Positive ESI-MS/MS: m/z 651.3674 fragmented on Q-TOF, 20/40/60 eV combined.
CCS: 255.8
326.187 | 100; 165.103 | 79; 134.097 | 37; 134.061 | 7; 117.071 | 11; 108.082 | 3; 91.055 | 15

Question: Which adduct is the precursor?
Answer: [2M+H]+
Question: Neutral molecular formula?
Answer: C19H23N3O2
Question: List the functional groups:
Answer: amide, primary amine, benzene ring
Question: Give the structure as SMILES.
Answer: CNC(=O)c1ccc(NC(=O)C(N)CCc2ccccc2)c(C)c1
